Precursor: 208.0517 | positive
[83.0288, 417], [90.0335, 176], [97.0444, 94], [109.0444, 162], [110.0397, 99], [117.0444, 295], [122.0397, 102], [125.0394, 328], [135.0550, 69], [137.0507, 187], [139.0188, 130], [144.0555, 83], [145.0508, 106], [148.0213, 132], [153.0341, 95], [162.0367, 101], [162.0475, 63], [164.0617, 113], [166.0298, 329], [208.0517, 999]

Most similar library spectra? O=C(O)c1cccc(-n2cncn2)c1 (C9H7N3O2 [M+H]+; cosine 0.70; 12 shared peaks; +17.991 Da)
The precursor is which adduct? [M+H]+
Formula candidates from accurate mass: C9H6FN3O2 (+0.1 ppm), C10H10NO2P (-2.4 ppm), C11H10ClNO (-3.2 ppm)
Suggest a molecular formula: C9H6FN3O2
Any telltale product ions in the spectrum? 109.0444 = fluorobenzyl
Index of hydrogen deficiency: 8
Assigned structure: O=C(O)c1ccc(-n2cncn2)c(F)c1
Name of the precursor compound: 3-fluoro-4-(1H-1,2,4-triazol-1-yl)benzoic acid
Which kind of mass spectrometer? Orbitrap ID-X
Energy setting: NCE 45
